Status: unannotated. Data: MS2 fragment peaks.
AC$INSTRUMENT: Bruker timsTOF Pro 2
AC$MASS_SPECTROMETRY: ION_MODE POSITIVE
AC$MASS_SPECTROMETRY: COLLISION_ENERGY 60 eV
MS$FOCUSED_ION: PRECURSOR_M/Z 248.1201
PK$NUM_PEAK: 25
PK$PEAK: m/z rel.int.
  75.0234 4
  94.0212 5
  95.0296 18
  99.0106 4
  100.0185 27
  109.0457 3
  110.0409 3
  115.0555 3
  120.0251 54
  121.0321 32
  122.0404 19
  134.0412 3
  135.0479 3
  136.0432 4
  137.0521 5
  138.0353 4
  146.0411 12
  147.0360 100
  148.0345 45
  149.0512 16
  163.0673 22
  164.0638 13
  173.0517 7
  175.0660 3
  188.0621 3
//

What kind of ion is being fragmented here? [M+H]+. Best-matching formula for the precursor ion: C13H15FN3O+. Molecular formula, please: C13H14FN3O. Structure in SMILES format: CC1(OC)CC1Nc1ncnc2ccc(F)cc12. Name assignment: rac-6-fluoro-N-[(1R,2S)-2-methoxy-2-methylcyclopropyl]quinazolin-4-amine.
